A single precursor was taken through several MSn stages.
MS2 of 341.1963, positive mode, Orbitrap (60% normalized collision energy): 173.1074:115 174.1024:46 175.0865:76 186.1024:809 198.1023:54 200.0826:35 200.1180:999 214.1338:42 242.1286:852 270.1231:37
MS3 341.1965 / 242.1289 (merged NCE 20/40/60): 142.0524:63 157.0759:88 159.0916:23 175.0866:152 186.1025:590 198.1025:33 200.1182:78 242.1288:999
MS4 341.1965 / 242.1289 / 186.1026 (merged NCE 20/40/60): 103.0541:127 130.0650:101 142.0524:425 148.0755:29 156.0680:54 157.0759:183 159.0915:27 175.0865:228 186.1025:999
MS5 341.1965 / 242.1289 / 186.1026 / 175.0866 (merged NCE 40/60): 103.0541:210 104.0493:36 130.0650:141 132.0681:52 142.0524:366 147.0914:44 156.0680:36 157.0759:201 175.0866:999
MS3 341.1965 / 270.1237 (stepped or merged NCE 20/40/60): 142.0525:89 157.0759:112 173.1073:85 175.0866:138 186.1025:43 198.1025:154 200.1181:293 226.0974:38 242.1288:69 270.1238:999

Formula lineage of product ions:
C19H25N4O2+, minus C5H9NO gives C14H16N3O+, minus C3H4O gives C11H12N3+
C19H25N4O2+, minus C4H9N gives C15H16N3O2+
{"adduct": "[M+H]+", "formula": "C19H24N4O2", "smiles": "C1CCN(C(=O)C2CN(c3ccc4c(C)cc(C)nc4n3)CCO2)C1"}
